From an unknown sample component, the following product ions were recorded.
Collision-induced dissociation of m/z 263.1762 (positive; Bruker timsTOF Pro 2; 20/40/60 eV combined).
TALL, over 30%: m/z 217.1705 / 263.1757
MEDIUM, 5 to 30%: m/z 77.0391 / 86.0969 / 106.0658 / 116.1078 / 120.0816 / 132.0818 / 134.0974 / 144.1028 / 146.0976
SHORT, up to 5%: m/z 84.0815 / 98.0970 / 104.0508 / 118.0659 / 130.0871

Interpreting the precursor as [M+H]+ gives M = 263.1762 - 1.0073, i.e. 262.1689 Da.
Searched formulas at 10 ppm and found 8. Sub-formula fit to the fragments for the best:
C12H23FN2O3 -1.3 ppm, 23%
C15H22N2O2 +3.0 ppm, 74%
C8H19FN8O +8.9 ppm, 35%
m/z 144.1028 fits C7H14NO2+ from C15H22N2O2 but has no sub-formula in C8H19FN8O.
Scoring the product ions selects C15H22N2O2 (mass error +3.0 ppm, RDBE 6).
Identify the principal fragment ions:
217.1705 C14H21N2+, loss of formic acid (or H2O + CO) (CH2O2)
144.1028 C7H14NO2+, loss of C8H9N
134.0974 C9H12N+, loss of C6H11NO2
120.0816 C8H10N+, loss of C7H13NO2
116.1078 C6H14NO+, loss of C9H9NO
106.0658 C7H8N+, loss of C8H15NO2
77.0391 C6H5+, loss of C9H18N2O2; phenyl
Possible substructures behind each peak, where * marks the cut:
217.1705 *C(CC)N1CCCN(c2ccccc2)CC1
77.0391 *c1ccccc1
Assigned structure CCC(C(=O)O)N1CCCN(c2ccccc2)CC1; molecular formula C15H22N2O2.
